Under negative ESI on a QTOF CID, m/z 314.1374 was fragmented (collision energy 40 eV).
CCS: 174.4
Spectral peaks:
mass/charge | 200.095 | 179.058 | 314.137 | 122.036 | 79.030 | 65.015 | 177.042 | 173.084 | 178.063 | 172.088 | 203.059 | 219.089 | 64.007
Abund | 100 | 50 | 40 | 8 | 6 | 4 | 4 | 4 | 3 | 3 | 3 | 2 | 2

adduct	[M-H]-
neutral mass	315.1444
precursor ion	C14H16N7O2-
fragments	179.058 C7H7N4O2-, 122.036 C5H4N3O-, 79.030 C4H3N2-
formula	C14H17N7O2
rdbe	10
groups	nitrile, pyrimidine
smiles	Cc1nc2n(n1)CC(Nc1c(C#N)c(=O)n(C)c(=O)n1C)CC2
